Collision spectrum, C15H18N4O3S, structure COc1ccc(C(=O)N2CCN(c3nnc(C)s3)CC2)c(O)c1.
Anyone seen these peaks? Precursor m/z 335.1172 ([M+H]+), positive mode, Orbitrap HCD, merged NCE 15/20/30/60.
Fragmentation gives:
ProductMz | 70.0648 | 95.0488 | 99.0008 | 142.0430 | 151.0388 | 168.0588 | 185.0855 | 335.1170
I(rel) | 80 | 118 | 24 | 204 | 506 | 27 | 999 | 143
